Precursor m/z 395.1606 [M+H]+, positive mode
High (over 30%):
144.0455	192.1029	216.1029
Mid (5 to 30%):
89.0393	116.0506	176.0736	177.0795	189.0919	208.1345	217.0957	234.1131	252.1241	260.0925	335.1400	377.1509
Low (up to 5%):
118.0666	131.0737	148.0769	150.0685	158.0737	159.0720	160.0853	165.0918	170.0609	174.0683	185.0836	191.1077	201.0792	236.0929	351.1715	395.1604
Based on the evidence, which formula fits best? C22H22N2O5
Interpreted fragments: 377.1509 C22H21N2O4+; 335.1400 C20H19N2O3+; 216.1029 C13H14NO2+; 192.1029 C11H14NO2+; 144.0455 C9H6NO+
What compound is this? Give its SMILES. COc1cc2c(cc1OC)C(CC(=O)O)N(C(=O)c1cc3ccccc3[nH]1)CC2
Which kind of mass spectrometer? Bruker timsTOF Pro 2
Which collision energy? 20/40/60 eV combined
Collision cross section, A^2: 199.4
